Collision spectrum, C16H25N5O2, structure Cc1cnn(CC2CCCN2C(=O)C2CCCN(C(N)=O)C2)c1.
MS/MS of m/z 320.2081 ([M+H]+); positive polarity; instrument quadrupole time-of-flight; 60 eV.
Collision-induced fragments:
strong (>30%): 84.0813 95.0607 152.1074
medium (5-30%): 82.0652 83.0614 94.0651 96.0813 110.0605 112.0763 121.0763 122.0972 149.1078 164.1071 192.1133
weak (<5%): 120.0809 128.0715 133.0772 138.0919 147.0920 221.1275
Collision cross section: 171.1
